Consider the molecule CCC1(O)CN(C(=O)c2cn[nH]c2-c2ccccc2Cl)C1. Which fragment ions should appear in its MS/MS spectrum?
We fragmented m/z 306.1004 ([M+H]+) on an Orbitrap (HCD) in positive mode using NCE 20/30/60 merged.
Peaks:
<mz_array>84.0807 102.0913 142.0526 149.0152 150.0105 162.0105 163.9897 170.0475 178.0054 205.0163 306.1004</mz_array>
<intensity_array>4 4 3 6 13 2 2 2 30 100 50</intensity_array>
<ann>"C5H10N+" "C5H12NO+" "C9H6N2+" "" "" "C9H5ClN+" "" "" "" "C10H6ClN2O+" "C15H17ClN3O2+"</ann>
